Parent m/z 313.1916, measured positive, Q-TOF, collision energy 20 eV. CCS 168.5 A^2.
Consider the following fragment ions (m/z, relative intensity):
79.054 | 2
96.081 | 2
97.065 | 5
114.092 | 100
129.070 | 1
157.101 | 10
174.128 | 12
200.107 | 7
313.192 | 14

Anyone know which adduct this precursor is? [M+H]+
Possible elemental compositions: C19H24N2O2 (+1.7 ppm), C14H24F4N2O (+5.9 ppm), C16H28N2O2S (-9.1 ppm); 26 CHNOPSFCl formulas within 10 ppm
Formula: C19H24N2O2
Assign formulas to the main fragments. 200.107 C13H14NO+, 174.128 C12H16N+, 157.101 C12H13+, 114.092 C6H12NO+, 97.065 C6H9O+
Annotated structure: O=C(NCC1CC12CCc1ccccc12)NC1CC2CCC1O2
Compound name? 3-({2',3'-dihydrospiro[cyclopropane-1,1'-inden]-3-yl}methyl)-1-{7-oxabicyclo[2.2.1]heptan-2-yl}urea
